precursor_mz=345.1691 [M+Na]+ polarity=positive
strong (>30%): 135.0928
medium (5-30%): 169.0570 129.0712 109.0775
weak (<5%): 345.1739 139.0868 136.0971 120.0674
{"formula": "C19H22N4O", "fragments": "135.0928 C8H11N2+, 129.0712 C10H9+, 109.0775 C6H9N2+", "groups": "amide; benzene ring; indole; pyrazole", "smiles": "Cn1ncc2c1CCCC2NC(=O)CCc1c[nH]c2ccccc12", "instrument": "Bruker timsTOF Pro 2", "collision_energy": "40 eV", "ccs": "173.1"}
